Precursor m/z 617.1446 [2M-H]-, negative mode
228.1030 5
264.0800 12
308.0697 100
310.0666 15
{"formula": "C15H16ClNO4", "fragments": "308.0697 C15H15ClNO4-; 264.0800 C14H15ClNO2-; 228.1030 C14H14NO2-", "groups": "carboxylic acid, amide, benzene ring, aryl chloride", "name": "rac-4-[(3aR,6aS)-hexahydro-2H-cyclopenta[b]furan-3a-amido]-2-chlorobenzoic acid", "smiles": "O=C(O)c1ccc(NC(=O)C23CCCC2OCC3)cc1Cl", "instrument": "Bruker timsTOF Pro 2", "collision_energy": "20/40/60 eV combined", "ccs": "254.2"}
